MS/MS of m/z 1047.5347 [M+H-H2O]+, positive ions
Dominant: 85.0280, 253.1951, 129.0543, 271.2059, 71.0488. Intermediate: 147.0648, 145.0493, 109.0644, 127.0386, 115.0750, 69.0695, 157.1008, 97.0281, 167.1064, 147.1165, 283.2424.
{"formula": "C51H84O23", "fragments": "129.0543 C6H9O3+; 85.0280 C4H5O2+; 71.0488 C4H7O+", "diagnostic_ions": "69.0695 = prenyl cation", "class": "Steroids and steroid derivatives", "groups": "alcohol; glycoside; steroid-type tetracycle", "smiles": "CC(CCC1(O)OC2CC3C4CC=C5CC(OC6OC(CO)C(O)C(OC7OC(CO)C(O)C(O)C7O)C6OC6OC(C)C(O)C(O)C6O)CCC5(C)C4CCC3(C)C2C1C)COC1OC(CO)C(O)C(O)C1O", "name": "Protogracillin", "reported_from": "Dioscorea spongiosa, Dioscorea zingiberensis, Dioscorea collettii and others", "instrument": "Orbitrap ID-X", "collision_energy": "30% (normalized)"}
